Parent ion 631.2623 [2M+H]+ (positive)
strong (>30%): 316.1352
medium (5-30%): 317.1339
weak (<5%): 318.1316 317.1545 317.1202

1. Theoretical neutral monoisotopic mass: 315.1266
2. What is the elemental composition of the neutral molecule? C14H17N7S
3. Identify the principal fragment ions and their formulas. 316.1352 C14H18N7S+
4. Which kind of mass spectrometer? Bruker timsTOF Pro 2
5. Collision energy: 40 eV
6. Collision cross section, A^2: 278.5
